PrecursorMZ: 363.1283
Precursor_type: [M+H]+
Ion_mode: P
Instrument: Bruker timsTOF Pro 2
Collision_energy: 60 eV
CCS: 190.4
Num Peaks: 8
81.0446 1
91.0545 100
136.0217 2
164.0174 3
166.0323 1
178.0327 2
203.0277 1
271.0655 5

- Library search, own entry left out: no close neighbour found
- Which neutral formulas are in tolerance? C9H21ClF2N8OS (-1.5 ppm), C20H18N4OS (+2.5 ppm), C16H23FO6S (+3.0 ppm), C10H19F4N6O2P (-9.1 ppm); 105 CHNOPSFCl formulas within 10 ppm
- Neutral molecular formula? C20H18N4OS
- What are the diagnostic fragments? 91.0545 = benzyl/tropylium
- Anyone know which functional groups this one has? benzene ring; thiophene; imidazole; pyrimidine
- Proposed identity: 10-[(1-benzyl-1H-imidazol-2-yl)methyl]-7-thia-9,11-diazatricyclo[6.4.0.0,2,6]dodeca-1(8),2(6),9-trien-12-one
- Proposed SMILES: c1ccccc1Cn1ccnc1Cc1nc2sc3c(c2c(=O)[nH]1)CCC3
